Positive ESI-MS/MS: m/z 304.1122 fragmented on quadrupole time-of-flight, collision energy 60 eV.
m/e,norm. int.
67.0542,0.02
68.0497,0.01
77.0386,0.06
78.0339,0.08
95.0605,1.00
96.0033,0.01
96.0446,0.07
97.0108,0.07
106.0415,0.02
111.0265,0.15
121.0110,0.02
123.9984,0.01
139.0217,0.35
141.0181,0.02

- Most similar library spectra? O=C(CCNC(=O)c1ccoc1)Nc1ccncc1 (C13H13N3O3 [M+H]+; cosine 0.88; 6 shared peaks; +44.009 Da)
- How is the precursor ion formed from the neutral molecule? [M+H]+
- Possible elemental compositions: C12H18FN3O3S (-1.2 ppm), C9H16F3N3O5 (+2.4 ppm), C15H17N3O2S (+2.6 ppm), C13H22NO3PS (-2.9 ppm), C9H20Cl2FN5O (+6.7 ppm); 44 CHNOPSFCl formulas within 10 ppm
- Molecular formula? C15H17N3O2S
- What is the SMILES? CCc1ccsc1C(=O)NCCC(=O)Nc1ccncc1
